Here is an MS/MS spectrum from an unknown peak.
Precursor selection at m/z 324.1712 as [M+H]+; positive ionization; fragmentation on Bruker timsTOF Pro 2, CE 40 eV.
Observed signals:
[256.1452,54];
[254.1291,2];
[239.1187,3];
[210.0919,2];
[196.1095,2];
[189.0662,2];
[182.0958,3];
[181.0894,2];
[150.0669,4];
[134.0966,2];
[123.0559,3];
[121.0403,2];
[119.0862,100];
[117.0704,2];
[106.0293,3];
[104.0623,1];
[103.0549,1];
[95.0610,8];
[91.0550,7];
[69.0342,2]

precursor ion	C19H22N3O2+
formula	C19H21N3O2
smiles	Cc1cc(C)cc(CNC(=O)c2ccnc(NC(=O)C3CC3)c2)c1
